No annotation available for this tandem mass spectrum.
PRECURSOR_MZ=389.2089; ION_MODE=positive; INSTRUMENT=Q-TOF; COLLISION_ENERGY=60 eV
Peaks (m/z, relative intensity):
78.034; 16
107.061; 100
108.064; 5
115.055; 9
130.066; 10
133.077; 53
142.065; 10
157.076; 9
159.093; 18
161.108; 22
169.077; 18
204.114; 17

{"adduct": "[M+H]+", "precursor_ion": "C22H25N6O+", "fragments": "169.077 C11H9N2+; 161.108 C10H13N2+; 159.093 C10H11N2+; 133.077 C8H9N2+; 107.061 C6H7N2+", "formula": "C22H24N6O", "rdbe": "14", "groups": "aniline nitrogen, urea, benzene ring, pyridine, piperidine, pyrazole", "smiles": "O=C(NC1CCN(c2ccccn2)CC1)N1Cc2cnn(-c3ccccc3)c2C1"}
